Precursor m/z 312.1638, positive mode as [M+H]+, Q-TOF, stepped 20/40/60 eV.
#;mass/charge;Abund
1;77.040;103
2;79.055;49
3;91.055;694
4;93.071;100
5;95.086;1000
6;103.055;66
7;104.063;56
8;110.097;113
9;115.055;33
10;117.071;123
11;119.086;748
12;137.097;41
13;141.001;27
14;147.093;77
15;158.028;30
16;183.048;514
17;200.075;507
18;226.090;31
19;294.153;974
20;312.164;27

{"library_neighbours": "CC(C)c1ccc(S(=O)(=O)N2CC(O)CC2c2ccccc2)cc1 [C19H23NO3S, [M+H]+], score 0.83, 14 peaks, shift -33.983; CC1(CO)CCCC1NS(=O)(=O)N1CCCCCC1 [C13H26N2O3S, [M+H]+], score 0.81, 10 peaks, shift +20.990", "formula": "C16H25NO3S", "fragments": "294.153 C16H24NO2S+; 119.086 C9H11+; 95.086 C7H11+", "smiles": "CC(C)c1cccc(S(=O)(=O)NC2CCCC2(C)CO)c1"}
